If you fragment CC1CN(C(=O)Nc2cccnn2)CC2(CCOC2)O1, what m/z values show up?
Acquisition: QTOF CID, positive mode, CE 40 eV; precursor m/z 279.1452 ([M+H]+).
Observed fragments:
71.050, 0.05 C4H7O+
83.050, 0.08 C5H7O+
84.045, 0.09 C4H6NO+
88.076, 0.04 C4H10NO+
101.060, 0.17 C5H9O2+
122.036, 1.00 C5H4N3O+
156.103, 0.04 C8H14NO2+
158.119, 0.03 C8H16NO2+
